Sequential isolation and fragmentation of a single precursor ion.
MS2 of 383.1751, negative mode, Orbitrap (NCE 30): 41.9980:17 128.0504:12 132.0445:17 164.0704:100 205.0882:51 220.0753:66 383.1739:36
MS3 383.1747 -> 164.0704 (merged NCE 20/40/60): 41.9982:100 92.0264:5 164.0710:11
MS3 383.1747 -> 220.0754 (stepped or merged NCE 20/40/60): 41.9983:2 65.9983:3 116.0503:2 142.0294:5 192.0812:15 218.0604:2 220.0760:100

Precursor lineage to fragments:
C25H23N2O2- -(C10H13NO)-> C15H10NO-
Adduct	[M-H]-
Formula	C25H24N2O2
Smiles	C(=O)(NCC(c1ccccc1)c1c[nH]c2ccccc12)c1ccc(OCC)cc1
